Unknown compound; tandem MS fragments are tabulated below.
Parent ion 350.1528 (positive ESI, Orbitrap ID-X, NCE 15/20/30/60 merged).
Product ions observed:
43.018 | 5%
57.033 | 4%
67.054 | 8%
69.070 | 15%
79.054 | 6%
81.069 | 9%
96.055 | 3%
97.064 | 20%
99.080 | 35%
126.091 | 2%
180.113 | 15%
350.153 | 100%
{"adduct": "[M+H]+", "formula": "C17H23N3O3S", "smiles": "Cc1ccc(C)c(S(=O)(=O)Nc2cnn(CC3CCOCC3)c2)c1"}
